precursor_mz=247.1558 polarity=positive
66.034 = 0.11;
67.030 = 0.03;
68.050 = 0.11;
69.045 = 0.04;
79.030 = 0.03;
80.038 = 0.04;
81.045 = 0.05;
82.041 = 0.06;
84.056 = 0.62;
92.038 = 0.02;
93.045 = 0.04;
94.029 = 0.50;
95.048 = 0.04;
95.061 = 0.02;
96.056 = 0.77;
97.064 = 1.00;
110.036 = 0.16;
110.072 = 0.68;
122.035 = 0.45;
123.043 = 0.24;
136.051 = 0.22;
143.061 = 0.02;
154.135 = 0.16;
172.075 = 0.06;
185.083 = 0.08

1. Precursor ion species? [M+H]+
2. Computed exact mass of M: 246.1481
3. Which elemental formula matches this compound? C13H18N4O
4. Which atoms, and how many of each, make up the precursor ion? C13H19N4O+
5. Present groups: amide; pyrazole
6. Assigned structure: CC(C)CCc1cc(NC(=O)c2ccc[nH]2)[nH]n1
7. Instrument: Bruker timsTOF Pro 2
8. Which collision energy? 60 eV
9. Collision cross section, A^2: 164.4
